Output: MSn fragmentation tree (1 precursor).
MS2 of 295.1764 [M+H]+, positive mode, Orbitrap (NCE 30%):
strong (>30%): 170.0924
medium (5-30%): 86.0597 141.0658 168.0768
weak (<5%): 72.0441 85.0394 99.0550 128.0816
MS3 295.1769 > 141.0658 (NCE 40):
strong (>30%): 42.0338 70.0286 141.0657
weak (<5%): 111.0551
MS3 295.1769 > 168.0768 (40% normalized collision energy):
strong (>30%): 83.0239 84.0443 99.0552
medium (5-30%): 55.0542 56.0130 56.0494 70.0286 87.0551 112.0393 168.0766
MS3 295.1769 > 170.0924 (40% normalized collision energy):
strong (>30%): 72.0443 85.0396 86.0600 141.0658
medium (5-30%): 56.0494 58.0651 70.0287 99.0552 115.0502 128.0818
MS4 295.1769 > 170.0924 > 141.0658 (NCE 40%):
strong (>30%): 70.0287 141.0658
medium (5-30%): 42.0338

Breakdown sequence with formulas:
C14H23N4O3+ -(C8H14N2O)-> C6H9N2O2+
C14H23N4O3+ -(C7H13NO)-> C7H10N3O2+
C14H23N4O3+ -(C7H11NO)-> C7H12N3O2+ -(CH3N)-> C6H9N2O2+
Formula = C14H22N4O3
Smiles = o1c(C)nnc1C1CN(C(=O)NCC2CCCC2)CCO1
